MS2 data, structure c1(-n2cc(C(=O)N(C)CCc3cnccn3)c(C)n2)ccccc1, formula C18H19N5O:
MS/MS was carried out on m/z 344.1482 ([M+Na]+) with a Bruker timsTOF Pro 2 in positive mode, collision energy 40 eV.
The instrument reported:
> 129.074 = 16
> 185.072 = 100
> 190.087 = 15
Ion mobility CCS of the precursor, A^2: 193.1
